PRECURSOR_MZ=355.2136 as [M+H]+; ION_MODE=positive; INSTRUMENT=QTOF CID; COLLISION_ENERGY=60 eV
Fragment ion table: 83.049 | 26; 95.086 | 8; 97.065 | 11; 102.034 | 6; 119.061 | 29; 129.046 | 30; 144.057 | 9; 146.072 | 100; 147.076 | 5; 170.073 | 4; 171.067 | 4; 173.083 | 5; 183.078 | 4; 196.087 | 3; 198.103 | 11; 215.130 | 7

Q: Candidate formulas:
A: C20H26N4O2 (+2.1 ppm), C12H30N6O4S (+3.9 ppm), C25H26N2 (-9.2 ppm), C16H22N10 (+9.7 ppm), C20H31FO2S (+9.7 ppm); 39 CHNOPSFCl formulas within 10 ppm
Q: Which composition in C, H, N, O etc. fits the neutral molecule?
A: C20H26N4O2
Q: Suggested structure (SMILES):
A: CC(C(=O)Nc1nc2ccccc2nc1N1CCCC1)C1CCOCC1
